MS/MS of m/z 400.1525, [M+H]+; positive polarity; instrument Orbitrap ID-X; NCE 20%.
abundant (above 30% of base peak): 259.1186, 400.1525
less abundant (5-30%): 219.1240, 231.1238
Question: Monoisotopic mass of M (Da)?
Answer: 399.1462
Question: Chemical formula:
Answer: C20H22ClN5O2
Question: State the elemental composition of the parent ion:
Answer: C20H23ClN5O2+
Question: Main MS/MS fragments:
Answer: 259.1186 C13H15N4O2+, 231.1238 C12H15N4O+, 219.1240 C11H15N4O+
Question: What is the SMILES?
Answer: c1ccc(CNC(=O)Cn2c(-n3nc(C)cc3C)nc(C)c(C)c2=O)c(Cl)c1
